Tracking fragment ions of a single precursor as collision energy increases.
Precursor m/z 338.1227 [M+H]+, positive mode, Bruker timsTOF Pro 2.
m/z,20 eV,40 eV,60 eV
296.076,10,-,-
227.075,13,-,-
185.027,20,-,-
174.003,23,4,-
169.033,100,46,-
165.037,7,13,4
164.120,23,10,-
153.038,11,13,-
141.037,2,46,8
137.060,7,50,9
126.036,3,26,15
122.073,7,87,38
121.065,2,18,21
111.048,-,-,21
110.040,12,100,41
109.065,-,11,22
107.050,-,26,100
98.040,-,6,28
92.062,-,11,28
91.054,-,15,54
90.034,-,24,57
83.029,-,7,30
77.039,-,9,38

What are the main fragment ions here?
296.076 C14H15FNO3S+, 227.075 C11H15O3S+, 185.027 C8H9O3S+, 174.003 C6H5FNO2S+, 165.037 C9H9OS+, 122.073 C8H10O+, 110.040 C6H5FN+, 92.062 C7H8+
Which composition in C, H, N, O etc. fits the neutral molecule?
C17H20FNO3S
SMILES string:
CCCOc1cc(C)c(C)cc1S(=O)(=O)Nc1ccccc1F
